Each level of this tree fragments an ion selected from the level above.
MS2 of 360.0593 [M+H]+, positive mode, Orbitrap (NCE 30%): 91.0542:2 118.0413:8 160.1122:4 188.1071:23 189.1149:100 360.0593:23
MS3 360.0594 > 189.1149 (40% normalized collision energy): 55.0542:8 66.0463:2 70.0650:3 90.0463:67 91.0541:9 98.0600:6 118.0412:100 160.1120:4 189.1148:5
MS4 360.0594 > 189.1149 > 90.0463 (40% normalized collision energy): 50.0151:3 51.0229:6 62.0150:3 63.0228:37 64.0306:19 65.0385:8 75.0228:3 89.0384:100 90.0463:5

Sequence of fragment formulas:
C18H19BrNO2+ -(C6H4BrO)-> C12H15NO+ -(C5H9NO)-> C7H6+
Which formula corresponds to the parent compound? C18H18BrNO2. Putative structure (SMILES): O=C(c1ccc(COc2ccc(Br)cc2)cc1)N1CCCC1.
